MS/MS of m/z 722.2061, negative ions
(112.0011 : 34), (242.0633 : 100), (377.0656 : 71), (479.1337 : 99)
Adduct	[M-H]-
Formula	C34H36F3NO13
Smiles	CCCCC(=O)OCC(=O)C1(O)Cc2c(O)c3c(c(O)c2C(OC2CC(NC(=O)C(F)(F)F)C(O)C(C)O2)C1)C(=O)c1c(OC)cccc1C3=O
Name	Valrubicin
Instrument	Orbitrap ID-X
Collision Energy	NCE 20%
